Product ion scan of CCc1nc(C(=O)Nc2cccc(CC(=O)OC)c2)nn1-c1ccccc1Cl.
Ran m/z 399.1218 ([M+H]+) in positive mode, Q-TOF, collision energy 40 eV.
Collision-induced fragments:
STRONG: 234.0432 [C11H9ClN3O+]	339.1011 [C18H16ClN4O+]
MEDIUM: 151.0060	381.1119 [C20H18ClN4O2+]	252.0537	179.0009
WEAK: 139.0060	111.0000 [C6H4Cl+]	284.0587	249.0899	98.9999	289.1090 [C17H13N4O+]	166.0425
Collision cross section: 204.3
